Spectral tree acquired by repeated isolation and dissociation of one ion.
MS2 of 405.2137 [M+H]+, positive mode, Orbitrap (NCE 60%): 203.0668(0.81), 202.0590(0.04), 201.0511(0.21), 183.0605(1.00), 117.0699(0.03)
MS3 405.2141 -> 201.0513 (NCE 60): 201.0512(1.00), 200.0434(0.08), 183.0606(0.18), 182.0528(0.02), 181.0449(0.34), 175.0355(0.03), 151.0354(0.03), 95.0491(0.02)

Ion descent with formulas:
C26H27F2N2+ -(C13H20N2)-> C13H7F2+
Question: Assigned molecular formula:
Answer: C26H26F2N2
Question: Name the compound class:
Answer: Benzene and substituted derivatives / Diphenylmethanes
Question: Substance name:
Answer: flunarizine
Question: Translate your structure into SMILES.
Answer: Fc1ccc(C(c2ccc(F)cc2)N2CCN(CC=Cc3ccccc3)CC2)cc1
